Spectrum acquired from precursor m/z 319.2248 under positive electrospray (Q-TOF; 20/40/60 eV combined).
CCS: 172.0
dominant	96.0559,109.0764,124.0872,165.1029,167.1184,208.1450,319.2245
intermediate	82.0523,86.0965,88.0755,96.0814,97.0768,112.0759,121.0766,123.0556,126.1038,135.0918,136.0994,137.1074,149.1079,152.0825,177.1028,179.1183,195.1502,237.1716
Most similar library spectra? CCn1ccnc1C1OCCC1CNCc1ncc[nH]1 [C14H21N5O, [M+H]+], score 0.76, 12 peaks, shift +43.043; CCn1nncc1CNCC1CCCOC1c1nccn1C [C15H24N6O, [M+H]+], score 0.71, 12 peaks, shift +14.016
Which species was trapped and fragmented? [M+H]+
Chemical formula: C16H26N6O
Exercise: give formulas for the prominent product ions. 208.1450 C11H18N3O+, 167.1184 C9H15N2O+, 165.1029 C9H13N2O+, 109.0764 C6H9N2+, 96.0559 C4H6N3+
What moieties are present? secondary amine; imidazole
Structure, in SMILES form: CCn1ccnc1C1OCCC1CNCc1c(C)nnn1CC
Which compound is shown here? {[(2R,3S)-2-(1-ethyl-1H-imidazol-2-yl)oxolan-3-yl]methyl}[(1-ethyl-4-methyl-1H-1,2,3-triazol-5-yl)methyl]amine
